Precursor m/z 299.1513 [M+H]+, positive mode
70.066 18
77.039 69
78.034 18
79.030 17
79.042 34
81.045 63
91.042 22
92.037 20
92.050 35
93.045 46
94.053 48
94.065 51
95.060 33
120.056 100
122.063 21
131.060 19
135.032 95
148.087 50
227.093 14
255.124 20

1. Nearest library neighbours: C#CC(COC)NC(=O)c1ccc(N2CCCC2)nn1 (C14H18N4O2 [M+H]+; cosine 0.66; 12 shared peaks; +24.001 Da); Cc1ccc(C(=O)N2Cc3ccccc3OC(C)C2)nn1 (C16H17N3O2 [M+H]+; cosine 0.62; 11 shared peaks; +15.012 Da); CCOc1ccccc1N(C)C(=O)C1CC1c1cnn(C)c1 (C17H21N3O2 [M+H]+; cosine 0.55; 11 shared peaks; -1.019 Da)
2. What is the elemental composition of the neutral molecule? C16H18N4O2
3. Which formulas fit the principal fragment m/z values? 135.032 C5H3N4O+; 120.056 C6H6N3+; 94.065 C6H8N+; 81.045 C4H5N2+; 77.039 C6H5+
4. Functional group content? amide, methoxy, benzene ring, pyrrolidine
5. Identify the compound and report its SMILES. COc1ccccc1NC(=O)c1ccc(N2CCCC2)nn1
6. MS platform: Bruker timsTOF Pro 2
7. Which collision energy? 60 eV
8. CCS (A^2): 177.1
